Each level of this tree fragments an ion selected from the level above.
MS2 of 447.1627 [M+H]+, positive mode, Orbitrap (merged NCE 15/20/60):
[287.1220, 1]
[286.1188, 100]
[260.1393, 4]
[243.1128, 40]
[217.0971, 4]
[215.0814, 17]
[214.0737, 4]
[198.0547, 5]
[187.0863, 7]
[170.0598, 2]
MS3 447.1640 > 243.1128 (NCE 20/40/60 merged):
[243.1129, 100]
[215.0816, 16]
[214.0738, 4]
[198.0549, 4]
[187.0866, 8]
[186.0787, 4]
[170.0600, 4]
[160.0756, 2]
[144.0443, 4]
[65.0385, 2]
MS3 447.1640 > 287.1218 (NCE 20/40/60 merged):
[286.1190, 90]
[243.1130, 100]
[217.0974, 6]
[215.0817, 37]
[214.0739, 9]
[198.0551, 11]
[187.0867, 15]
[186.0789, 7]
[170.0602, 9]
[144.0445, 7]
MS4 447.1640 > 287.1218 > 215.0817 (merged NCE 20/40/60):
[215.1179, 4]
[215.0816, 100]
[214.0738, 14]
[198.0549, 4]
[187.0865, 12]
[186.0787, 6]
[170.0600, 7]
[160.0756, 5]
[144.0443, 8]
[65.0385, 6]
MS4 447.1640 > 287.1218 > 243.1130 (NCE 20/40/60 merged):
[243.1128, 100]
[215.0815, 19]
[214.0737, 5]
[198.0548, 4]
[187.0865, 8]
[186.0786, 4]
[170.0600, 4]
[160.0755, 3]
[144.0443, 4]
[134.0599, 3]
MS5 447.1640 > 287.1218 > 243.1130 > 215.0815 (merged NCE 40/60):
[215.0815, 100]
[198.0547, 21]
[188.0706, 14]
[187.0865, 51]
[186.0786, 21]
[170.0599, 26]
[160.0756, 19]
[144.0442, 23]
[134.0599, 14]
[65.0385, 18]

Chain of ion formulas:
C22H22F3N4O3+ -(C8H7F3N2O)-> C14H15N2O2+
{"formula": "C22H21F3N4O3", "smiles": "O=C(NCCn1nc(-c2ccc(OCC)cc2)ccc1=O)Nc1ccc(C(F)(F)F)cc1"}
